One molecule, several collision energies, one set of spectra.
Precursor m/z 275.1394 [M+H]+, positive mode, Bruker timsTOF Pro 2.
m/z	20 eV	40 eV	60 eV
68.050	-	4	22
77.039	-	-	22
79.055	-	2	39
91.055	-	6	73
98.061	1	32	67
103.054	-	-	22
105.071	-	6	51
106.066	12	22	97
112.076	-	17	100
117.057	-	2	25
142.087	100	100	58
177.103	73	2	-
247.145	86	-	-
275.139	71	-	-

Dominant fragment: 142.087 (C7H12NO2+) at low energy, 112.076 (C6H10NO+) at high energy.
Assigned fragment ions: 247.145 C14H19N2O2+, 177.103 C10H13N2O+, 142.087 C7H12NO2+, 117.057 C8H7N+, 112.076 C6H10NO+, 106.066 C7H8N+, 103.054 C8H7+, 98.061 C5H8NO+
Identify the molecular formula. C15H18N2O3
Identified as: 4-(oxolane-3-carbonyl)-3-phenylpiperazin-2-one
Resolved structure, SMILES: O=C1NCCN(C(=O)C2CCOC2)C1c1ccccc1
